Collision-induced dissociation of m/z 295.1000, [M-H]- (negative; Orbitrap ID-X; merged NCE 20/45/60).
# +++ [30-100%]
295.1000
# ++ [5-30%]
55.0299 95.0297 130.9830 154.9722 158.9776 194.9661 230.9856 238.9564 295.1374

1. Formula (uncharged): C16H13FN4O
2. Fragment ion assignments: 95.0297 C6H4F-
3. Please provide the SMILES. Cn1cnc(-c2cccc(NC(=O)c3ccc(F)cc3)c2)n1
